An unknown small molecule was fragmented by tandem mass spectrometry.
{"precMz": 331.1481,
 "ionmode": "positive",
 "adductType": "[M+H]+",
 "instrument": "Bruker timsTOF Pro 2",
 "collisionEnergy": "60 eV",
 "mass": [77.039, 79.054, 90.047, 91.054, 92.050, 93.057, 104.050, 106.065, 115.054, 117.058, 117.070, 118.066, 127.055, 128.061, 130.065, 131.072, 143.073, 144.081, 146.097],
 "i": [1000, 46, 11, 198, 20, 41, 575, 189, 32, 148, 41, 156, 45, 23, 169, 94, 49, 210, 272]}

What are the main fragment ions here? 146.097 C10H12N+, 144.081 C10H10N+, 104.050 C7H6N+, 91.054 C7H7+, 77.039 C6H5+. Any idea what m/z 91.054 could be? C7H7+. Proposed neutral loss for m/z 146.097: C8H11NO2S. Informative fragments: 77.039 = phenyl. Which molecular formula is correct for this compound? C18H22N2O2S. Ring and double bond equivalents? 9. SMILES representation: CCS(=O)(=O)c1ccc(NC2CCN(c3ccccc3)C2)cc1. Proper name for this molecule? N-[4-(ethanesulfonyl)phenyl]-1-phenylpyrrolidin-3-amine.
